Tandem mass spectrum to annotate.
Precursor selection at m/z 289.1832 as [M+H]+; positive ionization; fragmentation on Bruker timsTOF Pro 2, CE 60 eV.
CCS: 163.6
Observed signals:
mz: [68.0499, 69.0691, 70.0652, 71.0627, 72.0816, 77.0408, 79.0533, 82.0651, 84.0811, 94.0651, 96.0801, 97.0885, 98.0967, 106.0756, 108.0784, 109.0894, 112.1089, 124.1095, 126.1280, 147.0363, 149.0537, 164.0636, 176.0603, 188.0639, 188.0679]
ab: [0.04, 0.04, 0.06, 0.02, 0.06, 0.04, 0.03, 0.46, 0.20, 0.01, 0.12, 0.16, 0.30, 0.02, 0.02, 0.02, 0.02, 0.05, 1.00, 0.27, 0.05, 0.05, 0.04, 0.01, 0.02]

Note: [M+H]+ assumed; M = 289.1832 - 1.0073 = 288.1759 Da.
Filtering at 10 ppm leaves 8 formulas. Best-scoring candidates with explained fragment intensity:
C13H22F2N4O -0.8 ppm, 85%
C16H21FN4 +3.1 ppm, 93%
C15H26ClFN2 -3.2 ppm, 84%
Best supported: C16H21FN4, mass error +3.1 ppm, RDBE 8.
Consistent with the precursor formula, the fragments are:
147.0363 C8H4FN2+, loss of C8H18N2
126.1280 C8H16N+, loss of C8H6FN3
98.0967 C6H12N+, loss of C10H10FN3
84.0811 C5H10N+, loss of C11H12FN3; tetrahydropyridinium (piperidine type)
82.0651 C5H8N+, loss of C11H14FN3
Observed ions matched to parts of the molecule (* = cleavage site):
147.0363 *c1ncnc2cccc(F)c12
126.1280 *CC1CCN(CC)CC1
82.0651 *C1CCN(*)CC1
Identified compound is N-[(1-ethylpiperidin-4-yl)methyl]-5-fluoroquinazolin-4-amine; C16H21FN4; C1CC(CNc2ncnc3cccc(F)c23)CCN1CC
